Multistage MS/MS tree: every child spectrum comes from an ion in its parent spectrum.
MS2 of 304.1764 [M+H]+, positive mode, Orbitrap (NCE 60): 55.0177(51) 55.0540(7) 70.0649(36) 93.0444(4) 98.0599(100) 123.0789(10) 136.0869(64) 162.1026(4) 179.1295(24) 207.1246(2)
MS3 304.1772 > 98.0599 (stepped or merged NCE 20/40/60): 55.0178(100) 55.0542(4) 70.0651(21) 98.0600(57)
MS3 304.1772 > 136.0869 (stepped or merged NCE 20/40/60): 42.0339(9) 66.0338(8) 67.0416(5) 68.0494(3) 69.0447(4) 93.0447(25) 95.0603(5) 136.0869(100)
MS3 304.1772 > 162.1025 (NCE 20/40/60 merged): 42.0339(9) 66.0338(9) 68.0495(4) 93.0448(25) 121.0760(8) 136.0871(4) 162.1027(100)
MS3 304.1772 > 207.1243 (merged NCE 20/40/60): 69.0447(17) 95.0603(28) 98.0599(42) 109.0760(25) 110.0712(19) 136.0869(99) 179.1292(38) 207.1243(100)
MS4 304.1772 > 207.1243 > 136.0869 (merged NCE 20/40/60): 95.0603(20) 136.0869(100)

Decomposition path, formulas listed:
C15H22N5O2+ -(C10H14N4O)-> C5H8NO+
C15H22N5O2+ -(C8H12N2O2)-> C7H10N3+
C15H22N5O2+ -(C6H10N2O2)-> C9H12N3+
C15H22N5O2+ -(C5H7NO)-> C10H15N4O+ -(C3H5NO)-> C7H10N3+
formula	C15H21N5O2
smiles	Cc1nccc(N2CCN(C(=O)C3CCCC(=O)N3)CC2)n1
